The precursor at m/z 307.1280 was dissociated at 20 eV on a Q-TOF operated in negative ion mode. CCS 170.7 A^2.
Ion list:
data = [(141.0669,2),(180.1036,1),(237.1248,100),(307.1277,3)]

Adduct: [M-H]-
Neutral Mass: 308.1348
Formula: C13H19F3N2O3
Fragments: 237.1248 C12H17N2O3-
Rdbe: 4
Smiles: CNC(=O)C1(C(=O)N2CCCC(O)(C(F)(F)F)CC2)CC1
